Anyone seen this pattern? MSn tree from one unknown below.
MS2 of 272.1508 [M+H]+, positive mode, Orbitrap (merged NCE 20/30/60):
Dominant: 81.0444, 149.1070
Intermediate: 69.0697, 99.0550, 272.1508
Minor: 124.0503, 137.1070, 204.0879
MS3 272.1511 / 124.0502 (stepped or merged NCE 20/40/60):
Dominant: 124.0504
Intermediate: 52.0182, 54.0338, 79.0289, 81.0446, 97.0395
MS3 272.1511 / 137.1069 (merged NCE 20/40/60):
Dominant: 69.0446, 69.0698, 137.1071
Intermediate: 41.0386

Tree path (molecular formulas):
C14H18N5O+, minus C9H12N2 gives C5H6N3O+
C14H18N5O+, minus C6H5N3O gives C8H13N2+
formula: C14H17N5O
smiles: O=C(NCc1ccn(C2CCCC2)n1)c1cncnc1
